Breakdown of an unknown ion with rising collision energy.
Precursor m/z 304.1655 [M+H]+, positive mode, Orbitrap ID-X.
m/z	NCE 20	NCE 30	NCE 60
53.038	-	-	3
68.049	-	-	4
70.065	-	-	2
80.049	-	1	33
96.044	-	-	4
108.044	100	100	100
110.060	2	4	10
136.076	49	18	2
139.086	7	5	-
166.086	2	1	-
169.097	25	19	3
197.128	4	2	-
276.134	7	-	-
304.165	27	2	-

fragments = 169.097 C8H13N2O2+; 136.076 C8H10NO+; 110.060 C6H8NO+; 108.044 C6H6NO+; 80.049 C5H6N+
formula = C16H21N3O3
name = 2-(3,5-DIMETHYL-1,2-OXAZOL-4-YL)-N-[(2-ETHOXYPYRIDIN-3-YL)METHYL]-N-METHYLACETAMIDE
smiles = CCOc1ncccc1CN(C)C(=O)Cc1c(C)noc1C
